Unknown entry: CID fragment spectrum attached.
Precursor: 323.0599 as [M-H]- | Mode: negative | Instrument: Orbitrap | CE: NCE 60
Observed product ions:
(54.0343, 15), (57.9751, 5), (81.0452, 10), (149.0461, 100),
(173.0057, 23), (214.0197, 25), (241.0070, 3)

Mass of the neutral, [M-H]- basis: 323.0599 + 1.0073 = 324.0672 Da
45 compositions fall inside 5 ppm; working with C16H12N4O2S (-2.8 ppm; RDBE 13).
Assigned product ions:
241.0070 C12H5N2O2S-, loss of C4H6N2
214.0197 C11H6N2OS-, loss of C5H5N2O
81.0452 C4H5N2-, loss of C12H6N2O2S
Our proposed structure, Cn1nccc1C(=O)Nc1nc(-c2cc3ccccc3o2)cs1, matches the formula C16H12N4O2S.
